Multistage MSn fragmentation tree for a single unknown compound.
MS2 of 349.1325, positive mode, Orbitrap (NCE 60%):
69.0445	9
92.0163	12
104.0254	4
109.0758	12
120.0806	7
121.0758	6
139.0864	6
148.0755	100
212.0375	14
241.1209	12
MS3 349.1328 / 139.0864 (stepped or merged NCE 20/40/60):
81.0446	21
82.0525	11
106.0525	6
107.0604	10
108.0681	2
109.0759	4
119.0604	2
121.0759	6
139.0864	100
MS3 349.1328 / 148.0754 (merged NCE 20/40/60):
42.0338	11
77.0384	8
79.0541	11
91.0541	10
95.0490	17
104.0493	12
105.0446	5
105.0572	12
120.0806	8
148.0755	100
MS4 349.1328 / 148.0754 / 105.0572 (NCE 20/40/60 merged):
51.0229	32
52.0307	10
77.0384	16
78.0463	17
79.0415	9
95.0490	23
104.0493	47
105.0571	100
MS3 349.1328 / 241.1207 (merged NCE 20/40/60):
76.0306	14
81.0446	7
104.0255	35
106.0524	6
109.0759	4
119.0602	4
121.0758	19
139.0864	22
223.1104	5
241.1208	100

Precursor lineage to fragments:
C16H21N4O3S+, minus C7H11N3O2S gives C9H10NO+, minus C2H3O gives C7H7N+
C16H21N4O3S+, minus C2H6NO2S gives C14H15N3O+
ADDUCT	[M+H]+
FORMULA	C16H20N4O3S
SMILES	CN(C)S(=O)(=O)c1ccc(C(=O)N2CC(Cn3ccnc3)C2)cc1
